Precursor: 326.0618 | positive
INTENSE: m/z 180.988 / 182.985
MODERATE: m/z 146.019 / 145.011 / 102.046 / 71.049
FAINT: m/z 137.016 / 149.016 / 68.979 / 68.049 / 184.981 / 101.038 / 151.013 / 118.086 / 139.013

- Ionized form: [M+H]+
- Proposed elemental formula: C15H16ClNO3S
- What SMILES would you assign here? COCC1(O)CN(C(=O)Cc2csc3ccc(Cl)cc23)C1
- Instrument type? Bruker timsTOF Pro 2
- Energy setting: 60 eV
- Collision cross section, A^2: 172.7
